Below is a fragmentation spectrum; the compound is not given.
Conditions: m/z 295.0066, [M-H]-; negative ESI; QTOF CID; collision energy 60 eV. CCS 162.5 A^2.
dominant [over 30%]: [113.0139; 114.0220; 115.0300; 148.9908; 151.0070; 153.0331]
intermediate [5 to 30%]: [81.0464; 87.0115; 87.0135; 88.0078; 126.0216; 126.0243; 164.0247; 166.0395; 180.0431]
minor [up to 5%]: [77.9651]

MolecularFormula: C11H9ClN4O2S. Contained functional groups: aniline nitrogen, nitrile, sulfonamide, benzene ring, pyrazole, aryl chloride. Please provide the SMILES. Cn1cc(S(=O)(=O)Nc2cc(Cl)ccc2C#N)cn1.
